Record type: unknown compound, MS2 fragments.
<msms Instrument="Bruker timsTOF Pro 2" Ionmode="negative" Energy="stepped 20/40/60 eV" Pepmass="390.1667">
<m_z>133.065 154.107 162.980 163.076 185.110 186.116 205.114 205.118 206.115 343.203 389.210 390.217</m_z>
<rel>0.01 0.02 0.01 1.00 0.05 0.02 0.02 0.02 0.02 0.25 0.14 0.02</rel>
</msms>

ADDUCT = [M+HCOO]-
FORMULA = C18H23N3O4
GROUPS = ester; lactam; methoxy; urea; benzene ring
SMILES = COC(=O)C(C)(CNC(=O)N1CC(=O)N(C2CC2)C1)c1ccccc1
